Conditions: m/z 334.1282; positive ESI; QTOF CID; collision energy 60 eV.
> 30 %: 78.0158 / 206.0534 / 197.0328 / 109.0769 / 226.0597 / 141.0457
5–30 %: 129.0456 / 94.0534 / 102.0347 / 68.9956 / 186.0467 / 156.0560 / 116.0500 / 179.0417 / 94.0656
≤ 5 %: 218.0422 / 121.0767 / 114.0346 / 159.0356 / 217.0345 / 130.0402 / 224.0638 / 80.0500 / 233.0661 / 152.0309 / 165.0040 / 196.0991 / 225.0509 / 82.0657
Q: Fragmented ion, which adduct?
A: [M+H]+
Q: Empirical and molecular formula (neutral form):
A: C16H14F3N5
Q: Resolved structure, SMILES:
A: Cn1cnc2c1CCN(c1nc(C(F)(F)F)nc3ccccc13)C2
